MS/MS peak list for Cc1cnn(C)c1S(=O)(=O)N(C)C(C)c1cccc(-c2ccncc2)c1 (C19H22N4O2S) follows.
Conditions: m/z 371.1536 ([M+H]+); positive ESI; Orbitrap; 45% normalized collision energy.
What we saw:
mz,intensity,formula
97.0759,52,C5H9N2+
155.0730,3,C11H9N+
182.0965,33,C13H12N+
183.1043,10,C13H13N+
190.0644,31,C6H12N3O2S+
197.1073,100,C13H13N2+
211.1232,2,C14H15N2+
371.1522,2,C19H23N4O2S+
